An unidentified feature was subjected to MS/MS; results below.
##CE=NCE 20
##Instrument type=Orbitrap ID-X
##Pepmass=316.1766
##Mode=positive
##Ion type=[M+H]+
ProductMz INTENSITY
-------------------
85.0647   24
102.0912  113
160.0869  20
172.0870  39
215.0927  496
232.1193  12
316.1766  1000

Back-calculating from [M+H]+, 316.1766 - 1.0073 yields a neutral mass of 315.1693 Da.
Mass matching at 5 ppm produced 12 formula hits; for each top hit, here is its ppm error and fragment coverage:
C12H26FNO7 0.0 ppm, 86%
C16H21N5O2 -0.6 ppm, 100%
C16H29NOS2 +0.8 ppm, 92%
C8H23ClFN9O -1.6 ppm, 92%
m/z 172.0870 cannot arise from C16H29NOS2, but from C16H21N5O2 it is readily C10H10N3+.
Final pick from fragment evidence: C16H21N5O2, at -0.6 ppm, RDBE 9.
Can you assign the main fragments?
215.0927 C11H11N4O+, loss of C5H11NO
172.0870 C10H10N3+, loss of C6H12N2O2
102.0912 C5H12NO+, loss of C11H10N4O
Proposed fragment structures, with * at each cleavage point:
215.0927 *C(=O)NCc1ccc(-c2ccnn2C)nc1
172.0870 *Cc1ccc(-c2ccnn2C)nc1
102.0912 *NC1CCOCC1
Final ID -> Cn1nccc1-c1ccc(CNC(=O)NC2CCOCC2)cn1 | C16H21N5O2
